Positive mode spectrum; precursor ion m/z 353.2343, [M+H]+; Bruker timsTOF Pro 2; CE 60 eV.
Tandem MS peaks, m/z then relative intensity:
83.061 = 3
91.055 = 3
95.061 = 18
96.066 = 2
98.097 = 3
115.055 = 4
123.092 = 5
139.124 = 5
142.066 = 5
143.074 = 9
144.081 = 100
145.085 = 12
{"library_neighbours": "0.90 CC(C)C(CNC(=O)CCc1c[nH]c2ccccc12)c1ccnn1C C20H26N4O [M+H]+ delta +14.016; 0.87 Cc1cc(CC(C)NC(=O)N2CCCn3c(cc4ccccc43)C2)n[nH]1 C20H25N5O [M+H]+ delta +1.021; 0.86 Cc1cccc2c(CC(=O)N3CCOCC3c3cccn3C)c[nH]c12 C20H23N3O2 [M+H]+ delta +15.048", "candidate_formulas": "C21H28N4O (+2.0 ppm), C17H34ClFN2O2 (-6.4 ppm), C15H33ClN4O3 (+8.2 ppm), C14H33N4O4P (+8.7 ppm); 26 CHNOPSFCl formulas within 10 ppm", "formula": "C21H28N4O", "fragments": "144.081 C10H10N+; 143.074 C10H9N+; 95.061 C5H7N2+", "rdbe": "10", "groups": "amide; benzene ring; indole; pyrazole", "name": "3-(7-methyl-1H-indol-3-yl)-N-[3-methyl-2-(1-methyl-1H-pyrazol-5-yl)butyl]propanamide", "smiles": "Cc1cccc2c(CCC(=O)NCC(c3ccnn3C)C(C)C)c[nH]c12"}
